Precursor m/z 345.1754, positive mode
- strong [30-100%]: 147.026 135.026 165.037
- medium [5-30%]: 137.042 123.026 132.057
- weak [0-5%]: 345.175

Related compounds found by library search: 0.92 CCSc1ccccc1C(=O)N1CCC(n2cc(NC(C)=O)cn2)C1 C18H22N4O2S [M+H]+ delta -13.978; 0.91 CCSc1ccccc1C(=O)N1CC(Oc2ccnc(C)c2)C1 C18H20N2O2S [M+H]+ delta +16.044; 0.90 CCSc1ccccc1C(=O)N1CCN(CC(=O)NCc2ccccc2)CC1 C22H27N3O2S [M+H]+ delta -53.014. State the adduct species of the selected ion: [M+H]+. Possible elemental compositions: C16H31Cl2FO2 (-1.1 ppm), C13H27F2N2O4P (+1.4 ppm), C18H24N4OS (+3.0 ppm), C10H28N6O3S2 (+4.9 ppm); 25 CHNOPSFCl formulas within 5 ppm. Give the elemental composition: C18H24N4OS. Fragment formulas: 165.037 C9H9OS+; 147.026 C9H7S+; 137.042 C8H9S+; 135.026 C8H7S+; 123.026 C7H7S+. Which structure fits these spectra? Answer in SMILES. CCSc1ccccc1C(=O)N1CCN(c2nccn2CC)CC1. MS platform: Orbitrap ID-X. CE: NCE 45%.
